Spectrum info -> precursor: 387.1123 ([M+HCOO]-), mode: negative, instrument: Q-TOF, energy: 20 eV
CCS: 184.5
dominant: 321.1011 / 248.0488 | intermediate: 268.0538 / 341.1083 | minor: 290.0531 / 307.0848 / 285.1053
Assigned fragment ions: 341.1083 C16H19ClFN2O3-, 321.1011 C16H18ClN2O3-, 248.0488 C13H11ClNO2-
m/z 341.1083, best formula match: C16H19ClFN2O3-
Elemental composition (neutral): C16H20ClFN2O3
Sum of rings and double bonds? 7
Substructures: amide; alcohol; benzene ring; piperidine; aryl fluoride; aryl chloride
Please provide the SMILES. CNC(=O)CC1(O)CCCN(C(=O)c2ccc(C)c(Cl)c2F)C1
